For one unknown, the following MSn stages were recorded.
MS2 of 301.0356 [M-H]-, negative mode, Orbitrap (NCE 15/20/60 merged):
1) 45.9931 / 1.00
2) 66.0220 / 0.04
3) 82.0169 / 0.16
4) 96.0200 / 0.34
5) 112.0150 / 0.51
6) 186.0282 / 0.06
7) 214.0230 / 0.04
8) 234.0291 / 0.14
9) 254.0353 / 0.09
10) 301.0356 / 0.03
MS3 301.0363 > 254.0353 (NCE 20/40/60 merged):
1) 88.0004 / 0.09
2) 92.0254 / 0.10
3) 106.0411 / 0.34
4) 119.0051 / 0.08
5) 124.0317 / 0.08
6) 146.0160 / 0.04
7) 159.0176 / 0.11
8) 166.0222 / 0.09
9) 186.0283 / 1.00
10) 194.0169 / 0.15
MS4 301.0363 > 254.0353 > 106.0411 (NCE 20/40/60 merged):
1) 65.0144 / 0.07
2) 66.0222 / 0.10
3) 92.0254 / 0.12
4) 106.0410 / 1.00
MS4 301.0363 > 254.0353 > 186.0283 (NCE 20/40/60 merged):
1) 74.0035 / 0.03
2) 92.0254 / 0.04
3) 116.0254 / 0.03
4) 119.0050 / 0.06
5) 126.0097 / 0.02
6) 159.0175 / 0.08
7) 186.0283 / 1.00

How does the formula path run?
C8H6F5N4O3- -(HNO2)-> C8H5F5N3O- -(C3HF5O)-> C5H4N3-
1. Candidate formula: C8H7F5N4O3
2. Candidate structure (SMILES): FC(F)(F)C(F)(F)CNC(=O)Cn1ccnc1[N+](=O)[O-]
3. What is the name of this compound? EF-5
